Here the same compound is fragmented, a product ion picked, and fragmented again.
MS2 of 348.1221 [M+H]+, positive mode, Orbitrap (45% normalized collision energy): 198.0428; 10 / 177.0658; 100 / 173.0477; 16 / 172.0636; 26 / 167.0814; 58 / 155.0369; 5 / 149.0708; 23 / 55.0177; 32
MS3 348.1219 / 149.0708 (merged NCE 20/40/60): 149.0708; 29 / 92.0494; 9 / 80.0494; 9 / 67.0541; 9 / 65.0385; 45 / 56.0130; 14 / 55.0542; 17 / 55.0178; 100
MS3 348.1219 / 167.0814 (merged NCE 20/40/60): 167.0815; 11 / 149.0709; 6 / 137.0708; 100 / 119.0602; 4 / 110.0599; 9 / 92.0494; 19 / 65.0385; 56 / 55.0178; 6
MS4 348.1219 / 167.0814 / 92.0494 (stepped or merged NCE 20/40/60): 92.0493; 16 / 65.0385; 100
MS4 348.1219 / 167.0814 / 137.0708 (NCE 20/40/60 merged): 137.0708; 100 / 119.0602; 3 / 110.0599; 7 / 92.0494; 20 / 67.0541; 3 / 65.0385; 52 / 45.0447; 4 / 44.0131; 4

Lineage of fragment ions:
C16H19ClN5O2+, minus C8H10ClN3O gives C8H9N2O+
1. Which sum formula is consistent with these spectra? C16H18ClN5O2
2. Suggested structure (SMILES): O=C(Cn1cnc(C2CC2)cc1=O)N1CC(Cn2cc(Cl)cn2)C1
